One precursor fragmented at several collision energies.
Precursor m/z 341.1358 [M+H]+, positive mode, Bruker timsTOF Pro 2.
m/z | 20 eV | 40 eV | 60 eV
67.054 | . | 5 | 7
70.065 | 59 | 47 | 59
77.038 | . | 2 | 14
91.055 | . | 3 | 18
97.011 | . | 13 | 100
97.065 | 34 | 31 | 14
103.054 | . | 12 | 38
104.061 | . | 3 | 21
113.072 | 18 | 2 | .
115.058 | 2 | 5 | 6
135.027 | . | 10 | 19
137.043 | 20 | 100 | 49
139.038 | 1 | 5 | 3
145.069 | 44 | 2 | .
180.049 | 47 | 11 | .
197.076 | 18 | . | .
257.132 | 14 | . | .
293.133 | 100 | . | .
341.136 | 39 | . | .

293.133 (C15H21N2O2S+) dominates at low energy and 97.011 (C5H5S+) at high energy.
1. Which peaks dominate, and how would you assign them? 293.133 C15H21N2O2S+; 257.132 C12H21N2O2S+; 197.076 C9H13N2OS+; 180.049 C9H10NOS+; 145.069 C7H13OS+; 137.043 C8H9S+; 135.027 C8H7S+; 113.072 C5H9N2O+
2. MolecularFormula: C16H24N2O2S2
3. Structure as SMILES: CSC1(CNC(=O)N2CCCC2c2cccs2)CCOCC1
